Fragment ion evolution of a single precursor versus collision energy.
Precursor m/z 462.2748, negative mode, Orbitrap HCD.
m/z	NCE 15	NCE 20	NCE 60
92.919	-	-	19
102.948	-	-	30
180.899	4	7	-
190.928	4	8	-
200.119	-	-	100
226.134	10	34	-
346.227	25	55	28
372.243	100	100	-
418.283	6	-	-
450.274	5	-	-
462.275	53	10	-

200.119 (C12H14N3-) becomes the base peak at high energy, while 372.243 (C25H30N3-) holds that role at low energy.
Adduct	[M-H]-
Fragments	372.243 C25H30N3-; 226.134 C14H16N3-; 200.119 C12H14N3-
Formula	C28H37N3O3
Smiles	N1(CCc2ccc(C(C)(C)C(=O)O)cc2)CCC(c2nc3ccccc3n2CCOCC)CC1
Name	Bilastine
